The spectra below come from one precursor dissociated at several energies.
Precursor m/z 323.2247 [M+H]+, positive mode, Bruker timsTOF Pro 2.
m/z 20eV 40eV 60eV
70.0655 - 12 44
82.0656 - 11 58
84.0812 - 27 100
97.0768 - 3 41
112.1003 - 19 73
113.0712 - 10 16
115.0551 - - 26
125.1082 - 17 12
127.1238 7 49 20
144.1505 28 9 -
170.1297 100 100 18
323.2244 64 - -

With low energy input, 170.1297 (C8H16N3O+) is the prominent product ion; with high energy input, 84.0812 (C5H10N+) is.
FORMULA: C17H27FN4O
SMILES: C(=O)(NCCc1ccc(F)cc1C)NCC1CN(C)CCN1C
